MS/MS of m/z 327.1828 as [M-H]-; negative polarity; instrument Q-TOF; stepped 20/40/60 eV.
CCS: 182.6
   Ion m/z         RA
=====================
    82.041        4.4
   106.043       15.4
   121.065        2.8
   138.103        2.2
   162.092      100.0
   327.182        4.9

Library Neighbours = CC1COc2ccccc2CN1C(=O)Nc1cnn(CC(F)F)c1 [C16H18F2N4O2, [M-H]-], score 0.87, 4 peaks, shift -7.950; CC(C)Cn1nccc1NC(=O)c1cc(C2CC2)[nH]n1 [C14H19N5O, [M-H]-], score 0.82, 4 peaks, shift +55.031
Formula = C18H24N4O2
Smiles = CC1COc2ccccc2CN1C(=O)Nc1ccnn1C(C)(C)C
